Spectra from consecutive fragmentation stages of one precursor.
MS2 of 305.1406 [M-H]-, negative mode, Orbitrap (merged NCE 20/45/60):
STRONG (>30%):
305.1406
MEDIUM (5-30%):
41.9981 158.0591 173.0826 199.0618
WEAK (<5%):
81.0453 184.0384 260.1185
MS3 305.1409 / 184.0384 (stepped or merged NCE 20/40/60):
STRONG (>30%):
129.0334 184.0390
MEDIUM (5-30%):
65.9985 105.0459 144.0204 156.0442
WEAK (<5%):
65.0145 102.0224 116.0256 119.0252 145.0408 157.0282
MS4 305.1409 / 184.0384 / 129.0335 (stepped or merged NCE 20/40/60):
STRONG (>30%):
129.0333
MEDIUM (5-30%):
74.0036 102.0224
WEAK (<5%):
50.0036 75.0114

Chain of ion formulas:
C18H17N4O-, minus C9H13 gives C9H4N4O-, minus C2HNO gives C7H3N3-
formula	C18H18N4O
smiles	c1cc(NC(=O)c2cc(C)ccc2C)cnc1-n1ccnc1C
